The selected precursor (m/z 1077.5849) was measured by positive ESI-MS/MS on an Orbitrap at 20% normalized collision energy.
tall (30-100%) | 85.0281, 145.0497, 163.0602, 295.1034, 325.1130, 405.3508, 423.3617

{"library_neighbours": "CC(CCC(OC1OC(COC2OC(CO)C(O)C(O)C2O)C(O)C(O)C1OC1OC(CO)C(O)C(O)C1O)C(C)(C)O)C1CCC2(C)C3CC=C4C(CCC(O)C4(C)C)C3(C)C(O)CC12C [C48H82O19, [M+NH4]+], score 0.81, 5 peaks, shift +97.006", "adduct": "[M+H]+", "formula": "C53H88O22", "smiles": "CC1(C)CCC2(COC3OC(CO)C(O)C(O)C3O)C(O)CC3(C)C(=CCC4C5(C)CCC(OC6OC(COC7OC(COC8OCC(O)C(O)C8O)C(O)C(O)C7O)C(O)C(O)C6O)C(C)(C)C5CCC43C)C2C1", "reported_from": "Gymnema sylvestre"}
